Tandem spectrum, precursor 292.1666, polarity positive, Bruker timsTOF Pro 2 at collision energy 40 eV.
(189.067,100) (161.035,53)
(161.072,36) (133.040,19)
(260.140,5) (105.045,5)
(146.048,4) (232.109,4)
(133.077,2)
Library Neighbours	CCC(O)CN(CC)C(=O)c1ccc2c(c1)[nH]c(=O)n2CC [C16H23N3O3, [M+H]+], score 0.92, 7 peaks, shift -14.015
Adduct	[M+H]+
Formula	C15H21N3O3
Fragments	189.067 C10H9N2O2+, 161.072 C9H9N2O+, 161.035 C8H5N2O2+
Name	N,1-diethyl-N-(2-methoxyethyl)-2-oxo-2,3-dihydro-1H-1,3-benzodiazole-5-carboxamide
Smiles	CCN(CCOC)C(=O)c1ccc2c(c1)[nH]c(=O)n2CC
